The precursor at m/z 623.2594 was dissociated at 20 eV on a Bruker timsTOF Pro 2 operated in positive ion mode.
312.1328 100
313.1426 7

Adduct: [2M+H]+
Formula: C15H16F3N3O
Precursor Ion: C30H33F6N6O2+
